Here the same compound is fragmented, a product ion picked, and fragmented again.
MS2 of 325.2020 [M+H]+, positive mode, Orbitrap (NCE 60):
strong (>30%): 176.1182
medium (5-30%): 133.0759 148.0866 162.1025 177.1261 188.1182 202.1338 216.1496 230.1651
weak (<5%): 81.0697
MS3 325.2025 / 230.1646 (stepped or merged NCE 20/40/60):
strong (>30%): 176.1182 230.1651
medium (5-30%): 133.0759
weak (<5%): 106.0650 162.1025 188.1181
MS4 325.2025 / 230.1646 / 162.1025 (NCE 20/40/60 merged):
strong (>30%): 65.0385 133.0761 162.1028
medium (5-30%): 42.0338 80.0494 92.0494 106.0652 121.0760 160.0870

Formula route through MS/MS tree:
C19H25N4O+, minus C5H5NO gives C14H20N3+, minus C5H8 gives C9H12N3+
{"formula": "C19H24N4O", "smiles": "Cc1nc2c(c(N3CCCC(COc4ccncc4)C3)n1)CCC2"}
